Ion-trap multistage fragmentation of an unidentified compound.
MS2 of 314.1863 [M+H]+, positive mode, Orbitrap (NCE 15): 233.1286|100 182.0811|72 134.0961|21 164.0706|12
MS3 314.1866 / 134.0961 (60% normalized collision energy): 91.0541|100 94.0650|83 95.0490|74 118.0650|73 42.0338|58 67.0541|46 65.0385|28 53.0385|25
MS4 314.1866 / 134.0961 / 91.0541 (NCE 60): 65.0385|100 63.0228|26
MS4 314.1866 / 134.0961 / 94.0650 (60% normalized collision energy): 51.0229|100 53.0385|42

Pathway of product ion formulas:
C18H24N3O2+, minus C9H12N2O2 gives C9H12N+, minus C2H5N gives C7H7+
C18H24N3O2+, minus C9H12N2O2 gives C9H12N+, minus C3H4 gives C6H8N+
{"formula": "C18H23N3O2", "smiles": "CCc1[nH]c(=O)c(C(=O)N2CCCC2c2cccn2C)cc1C"}
